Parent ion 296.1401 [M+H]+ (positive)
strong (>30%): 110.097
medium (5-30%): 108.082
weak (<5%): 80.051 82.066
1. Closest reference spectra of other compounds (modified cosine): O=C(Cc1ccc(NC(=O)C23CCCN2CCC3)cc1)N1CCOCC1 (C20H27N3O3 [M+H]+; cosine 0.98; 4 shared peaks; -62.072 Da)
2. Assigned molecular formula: C17H17N3O2
3. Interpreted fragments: 110.097 C7H12N+, 108.082 C7H10N+, 82.066 C5H8N+
4. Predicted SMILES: c1ccc2oc(-c3noc(C45CCCN4CCC5)n3)cc2c1
5. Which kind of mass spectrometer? Bruker timsTOF Pro 2
6. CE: 60 eV
7. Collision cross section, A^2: 175.6
